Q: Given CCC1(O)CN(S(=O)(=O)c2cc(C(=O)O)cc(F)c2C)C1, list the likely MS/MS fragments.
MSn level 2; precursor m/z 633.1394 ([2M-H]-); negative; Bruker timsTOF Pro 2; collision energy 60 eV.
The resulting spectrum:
(89.0401,3), (109.0461,37), (123.0609,3), (153.0359,22), (173.0078,100)
Ion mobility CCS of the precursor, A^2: 233.4
